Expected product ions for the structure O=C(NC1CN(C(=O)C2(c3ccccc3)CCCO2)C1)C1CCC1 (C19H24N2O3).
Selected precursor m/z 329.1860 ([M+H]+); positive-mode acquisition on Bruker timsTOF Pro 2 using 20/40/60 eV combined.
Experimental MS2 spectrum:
MZ = { 77.0391, 102.0554, 105.0342, 147.0814, 155.1187, 183.1139, 247.1449, 248.1298, 329.1868 };
height = { 16, 5, 81, 98, 3, 2, 3, 10, 100 };
annotation = ["C6H5+", "", "C7H5O+", "C10H11O+", "C8H15N2O+", "C9H15N2O2+", "C14H19N2O2+", "", "C19H25N2O3+"]
